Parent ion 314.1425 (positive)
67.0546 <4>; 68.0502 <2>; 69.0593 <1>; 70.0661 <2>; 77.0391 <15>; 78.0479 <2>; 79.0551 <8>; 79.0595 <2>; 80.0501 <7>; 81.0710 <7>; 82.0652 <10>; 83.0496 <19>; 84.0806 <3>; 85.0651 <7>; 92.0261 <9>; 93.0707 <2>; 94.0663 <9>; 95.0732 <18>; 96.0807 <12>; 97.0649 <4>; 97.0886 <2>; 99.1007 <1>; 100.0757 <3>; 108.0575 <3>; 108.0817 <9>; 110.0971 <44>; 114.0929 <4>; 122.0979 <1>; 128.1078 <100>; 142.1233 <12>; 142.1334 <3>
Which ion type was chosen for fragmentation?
[M+H]+
Mass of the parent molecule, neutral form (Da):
313.1348
Chemical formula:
C15H23NO4S
Degree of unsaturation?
5
Translate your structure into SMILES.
COc1cccc(S(=O)(=O)CCN2CCC(CO)CC2)c1
Instrument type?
Bruker timsTOF Pro 2
Which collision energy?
60 eV
Collision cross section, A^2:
174.7
